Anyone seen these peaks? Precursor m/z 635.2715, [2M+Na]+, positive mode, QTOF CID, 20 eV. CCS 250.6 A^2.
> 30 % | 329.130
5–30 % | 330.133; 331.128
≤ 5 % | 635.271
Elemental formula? C16H22N2O2S
Ring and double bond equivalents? 7
